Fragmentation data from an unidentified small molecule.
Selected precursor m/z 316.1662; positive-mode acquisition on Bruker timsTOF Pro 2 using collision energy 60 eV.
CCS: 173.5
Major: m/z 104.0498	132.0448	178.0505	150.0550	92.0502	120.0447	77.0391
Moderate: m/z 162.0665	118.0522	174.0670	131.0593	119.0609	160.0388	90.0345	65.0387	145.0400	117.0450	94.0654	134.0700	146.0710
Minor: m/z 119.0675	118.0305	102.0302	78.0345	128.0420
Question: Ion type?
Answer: [M+H]+
Question: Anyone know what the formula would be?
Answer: C17H21N3O3
Question: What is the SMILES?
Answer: CC1CCCC(OCC(=O)Nc2cccc(-c3nnco3)c2)C1
